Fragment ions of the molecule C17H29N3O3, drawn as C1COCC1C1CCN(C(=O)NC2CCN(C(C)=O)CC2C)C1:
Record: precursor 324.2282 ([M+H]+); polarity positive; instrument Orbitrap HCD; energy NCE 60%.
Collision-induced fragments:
MAJOR at m/z 142.122	98.096	95.085	70.065.
MODERATE at m/z 141.102	79.054	67.054	55.054.
